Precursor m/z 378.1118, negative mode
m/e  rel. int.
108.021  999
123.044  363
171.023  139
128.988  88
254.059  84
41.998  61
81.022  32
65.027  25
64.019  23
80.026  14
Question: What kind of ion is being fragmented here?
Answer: [M-H]-
Question: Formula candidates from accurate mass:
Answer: C11H24Cl2FN5O4 (+0.4 ppm), C17H21N3O5S (-2.9 ppm), C21H21N3S2 (+3.7 ppm); 62 CHNOPSFCl formulas within 5 ppm
Question: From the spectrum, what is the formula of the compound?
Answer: C17H21N3O5S
Question: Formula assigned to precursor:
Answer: C17H20N3O5S-
Question: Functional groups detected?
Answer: lactam, methoxy, sulfonamide, benzene ring
Question: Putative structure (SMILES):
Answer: COc1ccccc1OCCNS(=O)(=O)c1cc2n(c1)CCCNC2=O
Question: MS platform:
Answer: Orbitrap ID-X, MSn scans merged into one pseudo-MS2
Question: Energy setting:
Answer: merged NCE 15/20/40/60
